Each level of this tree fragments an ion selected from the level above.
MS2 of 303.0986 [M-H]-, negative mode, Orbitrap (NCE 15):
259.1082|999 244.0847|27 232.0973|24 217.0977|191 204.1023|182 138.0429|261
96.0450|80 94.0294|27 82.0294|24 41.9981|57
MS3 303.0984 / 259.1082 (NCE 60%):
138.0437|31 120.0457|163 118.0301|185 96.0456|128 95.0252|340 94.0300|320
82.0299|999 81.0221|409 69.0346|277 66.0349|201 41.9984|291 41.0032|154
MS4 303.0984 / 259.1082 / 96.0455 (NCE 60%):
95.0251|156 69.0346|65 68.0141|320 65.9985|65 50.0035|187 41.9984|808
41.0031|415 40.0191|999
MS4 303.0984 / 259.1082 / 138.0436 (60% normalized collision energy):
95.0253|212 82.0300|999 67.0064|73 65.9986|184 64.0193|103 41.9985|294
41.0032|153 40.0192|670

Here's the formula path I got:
C15H15N2O5-, minus CO2 gives C14H15N2O3-, minus C9H9NO2 gives C5H6NO-
C15H15N2O5-, minus CO2 gives C14H15N2O3-, minus C8H9O gives C6H6N2O2-
1. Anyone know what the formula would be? C15H16N2O5
2. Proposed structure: COc1ccc(C(NC(=O)Cc2cc(C)on2)C(=O)O)cc1
